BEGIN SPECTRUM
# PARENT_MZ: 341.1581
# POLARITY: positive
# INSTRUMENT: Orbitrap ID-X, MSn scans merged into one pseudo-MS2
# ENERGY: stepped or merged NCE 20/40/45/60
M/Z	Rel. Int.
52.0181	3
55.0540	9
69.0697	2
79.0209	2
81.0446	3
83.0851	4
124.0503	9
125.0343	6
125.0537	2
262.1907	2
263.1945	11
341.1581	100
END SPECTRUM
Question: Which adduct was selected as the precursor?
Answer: [M+Na]+
Question: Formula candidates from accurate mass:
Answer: C16H30O2S2 (+0.5 ppm), C16H22N4O3 (-1.0 ppm), C8H24ClFN8O2 (-1.9 ppm), C10H23N8O2P (+2.3 ppm), C9H22N10OS (-3.1 ppm); 15 CHNOPSFCl formulas within 5 ppm
Question: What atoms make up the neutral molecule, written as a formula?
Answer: C16H22N4O3
Question: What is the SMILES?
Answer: COc1cc(C(=O)N2CCCC(C(=O)N3CCCC3)C2)ncn1
